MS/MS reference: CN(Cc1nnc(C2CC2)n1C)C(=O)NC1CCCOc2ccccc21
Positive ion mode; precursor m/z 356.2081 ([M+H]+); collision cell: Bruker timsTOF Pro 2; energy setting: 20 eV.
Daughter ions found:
strong (>30%): 167.130
medium (5-30%): 124.087 147.081 210.136 356.209
weak (<5%): 136.087
Ion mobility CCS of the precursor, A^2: 189.9
